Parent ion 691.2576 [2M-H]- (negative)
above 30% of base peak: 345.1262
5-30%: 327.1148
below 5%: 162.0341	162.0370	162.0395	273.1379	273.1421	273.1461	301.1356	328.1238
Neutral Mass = 346.1329
Formula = C18H19FN2O4
Fragments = 327.1148 C18H16FN2O3-
Groups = carboxylic acid; amide; benzene ring; pyridine; piperidine; aryl fluoride
Name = 3-[1-(7-fluoro-2-oxo-1,2-dihydroquinoline-4-carbonyl)piperidin-3-yl]propanoic acid
Smiles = O=C(O)CCC1CCCN(C(=O)c2cc(=O)[nH]c3cc(F)ccc23)C1
Instrument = Bruker timsTOF Pro 2
Collision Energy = stepped 20/40/60 eV
Ccs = 240.8
